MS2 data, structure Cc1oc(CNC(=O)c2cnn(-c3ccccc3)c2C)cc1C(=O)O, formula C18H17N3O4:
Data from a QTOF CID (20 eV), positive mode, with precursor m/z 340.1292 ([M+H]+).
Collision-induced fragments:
high at m/z 139.040 [C7H7O3+] 185.072 [C11H9N2O+] 340.130 [C18H18N3O4+].
mid at m/z 202.098 [C11H12N3O+] 214.098 [C12H12N3O+] 322.120 [C18H16N3O3+].
low at m/z 121.029 [C7H5O2+].
